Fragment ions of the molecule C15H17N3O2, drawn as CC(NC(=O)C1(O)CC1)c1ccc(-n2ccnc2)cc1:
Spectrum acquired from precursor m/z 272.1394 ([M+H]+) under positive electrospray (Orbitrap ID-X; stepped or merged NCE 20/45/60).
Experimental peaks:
W ≤ 5 % at m/z 214.0977, 198.1026, 186.1027, 145.0759.
M 5–30 % at m/z 173.0948, 172.0998, 172.0866, 144.0681, 105.0571, 69.0445.
S > 30 % at m/z 272.1395, 188.1183, 171.0917.
